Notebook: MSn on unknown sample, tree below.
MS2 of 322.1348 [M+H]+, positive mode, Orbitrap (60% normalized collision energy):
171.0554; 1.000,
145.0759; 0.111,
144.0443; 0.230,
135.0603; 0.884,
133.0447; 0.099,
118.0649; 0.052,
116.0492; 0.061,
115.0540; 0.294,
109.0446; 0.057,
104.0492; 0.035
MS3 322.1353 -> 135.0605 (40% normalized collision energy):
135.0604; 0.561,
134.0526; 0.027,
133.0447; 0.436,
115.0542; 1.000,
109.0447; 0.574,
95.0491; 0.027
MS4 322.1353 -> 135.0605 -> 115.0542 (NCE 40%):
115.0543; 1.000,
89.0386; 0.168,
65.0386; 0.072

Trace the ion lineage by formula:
C19H17FN3O+ -(C10H9N3O)-> C9H8F+ -(FH)-> C9H7+
Write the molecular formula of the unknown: C19H16FN3O. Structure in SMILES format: O=C(NC1CCc2ccc(F)cc21)c1cn[nH]c1-c1ccccc1.
